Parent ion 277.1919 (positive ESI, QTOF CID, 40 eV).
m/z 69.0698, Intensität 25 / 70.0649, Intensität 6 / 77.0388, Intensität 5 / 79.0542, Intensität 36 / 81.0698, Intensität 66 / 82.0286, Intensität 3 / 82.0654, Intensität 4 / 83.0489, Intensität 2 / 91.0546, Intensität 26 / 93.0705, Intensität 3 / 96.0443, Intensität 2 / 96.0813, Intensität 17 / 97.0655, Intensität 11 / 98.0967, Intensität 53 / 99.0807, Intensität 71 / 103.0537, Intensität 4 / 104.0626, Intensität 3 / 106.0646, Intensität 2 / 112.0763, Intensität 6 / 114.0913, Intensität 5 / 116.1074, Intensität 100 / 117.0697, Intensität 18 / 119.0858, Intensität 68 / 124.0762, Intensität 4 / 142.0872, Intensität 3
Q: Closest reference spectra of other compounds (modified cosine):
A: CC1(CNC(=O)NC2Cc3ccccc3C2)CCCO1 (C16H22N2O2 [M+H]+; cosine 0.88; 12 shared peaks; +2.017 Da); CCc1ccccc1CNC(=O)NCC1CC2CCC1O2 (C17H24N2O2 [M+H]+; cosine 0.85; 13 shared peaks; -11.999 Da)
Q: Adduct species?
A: [M+H]+
Q: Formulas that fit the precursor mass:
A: C9H24N8S (+0.6 ppm), C16H24N2O2 (+3.1 ppm), C13H28N2O2S (-9.1 ppm); 8 CHNOPSFCl formulas within 10 ppm
Q: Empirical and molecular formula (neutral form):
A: C16H24N2O2
Q: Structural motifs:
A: alcohol, urea, benzene ring, pyrrolidine
Q: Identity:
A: 3-(2-hydroxyethyl)-N-[2-(3-methylphenyl)ethyl]pyrrolidine-1-carboxamide
Q: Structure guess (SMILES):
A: Cc1cccc(CCNC(=O)N2CCC(CCO)C2)c1
